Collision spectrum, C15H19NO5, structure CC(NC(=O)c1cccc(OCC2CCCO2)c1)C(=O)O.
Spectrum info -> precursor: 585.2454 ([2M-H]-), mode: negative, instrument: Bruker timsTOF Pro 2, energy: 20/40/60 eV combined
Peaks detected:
strong (>30%): 292.119
medium (5-30%): 177.092 248.129
weak (<5%): 164.071
